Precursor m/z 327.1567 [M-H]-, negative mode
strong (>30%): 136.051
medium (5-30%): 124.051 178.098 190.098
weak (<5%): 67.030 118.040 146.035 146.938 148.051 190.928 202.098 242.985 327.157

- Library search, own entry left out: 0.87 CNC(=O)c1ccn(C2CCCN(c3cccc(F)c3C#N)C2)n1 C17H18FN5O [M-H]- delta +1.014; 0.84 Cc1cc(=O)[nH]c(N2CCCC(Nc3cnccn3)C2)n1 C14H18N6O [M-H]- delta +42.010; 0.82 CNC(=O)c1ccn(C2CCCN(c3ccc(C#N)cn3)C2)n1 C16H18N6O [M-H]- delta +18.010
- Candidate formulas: C21H22F2O (+0.3 ppm), C16H20N6O2 (-2.4 ppm), C13H29O7P (-3.4 ppm); 23 CHNOPSFCl formulas within 5 ppm
- Which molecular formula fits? C16H20N6O2
- Formula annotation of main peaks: 178.098 C9H12N3O-, 136.051 C6H6N3O-, 124.051 C5H6N3O-
- Functional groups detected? amide; pyridine; piperidine; pyrazole
- Report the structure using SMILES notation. c1(C(=O)NC)ccn(C2CCCN(c3ccncc3C(N)=O)C2)n1
- Instrument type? Orbitrap ID-X
- Collision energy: 20% (normalized)
